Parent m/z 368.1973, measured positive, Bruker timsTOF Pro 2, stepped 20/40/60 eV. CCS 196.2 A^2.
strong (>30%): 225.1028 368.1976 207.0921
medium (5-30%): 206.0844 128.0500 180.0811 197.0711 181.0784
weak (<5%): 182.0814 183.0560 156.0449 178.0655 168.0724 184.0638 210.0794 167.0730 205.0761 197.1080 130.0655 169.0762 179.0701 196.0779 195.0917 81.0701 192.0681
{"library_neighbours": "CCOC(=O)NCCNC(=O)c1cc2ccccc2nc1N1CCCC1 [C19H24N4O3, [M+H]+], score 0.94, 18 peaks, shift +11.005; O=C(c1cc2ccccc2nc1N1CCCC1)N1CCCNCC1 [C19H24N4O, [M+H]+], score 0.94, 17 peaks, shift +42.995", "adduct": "[M+H]+", "candidate_formulas": "C21H25N3O3 (+1.2 ppm), C15H26N7O2P (+4.0 ppm), C14H22FN9O2 (+5.4 ppm); 49 CHNOPSFCl formulas within 10 ppm", "formula": "C21H25N3O3", "fragments": "225.1028 C14H13N2O+, 207.0921 C14H11N2+, 206.0844 C14H10N2+, 180.0811 C13H10N+, 128.0500 C9H6N+", "smiles": "O=C(NC1CCC(C(=O)O)CC1)c1cc2ccccc2nc1N1CCCC1"}
